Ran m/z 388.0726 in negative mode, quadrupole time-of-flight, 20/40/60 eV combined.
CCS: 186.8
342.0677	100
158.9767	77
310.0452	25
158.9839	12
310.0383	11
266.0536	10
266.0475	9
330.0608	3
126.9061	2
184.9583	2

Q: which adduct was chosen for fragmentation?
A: [M+HCOO]-
Q: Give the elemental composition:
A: C16H19Cl2NO3
Q: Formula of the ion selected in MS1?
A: C17H20Cl2NO5-
Q: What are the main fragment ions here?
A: 342.0677 C16H18Cl2NO3-, 310.0383 C15H14Cl2NO2-, 158.9767 C7H5Cl2-
Q: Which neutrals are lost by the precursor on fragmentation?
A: CH2O2 (formic acid from the adduct) to 342.0677
Q: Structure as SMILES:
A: COC(=O)C1(NC(=O)Cc2ccc(Cl)c(Cl)c2)CCCCC1
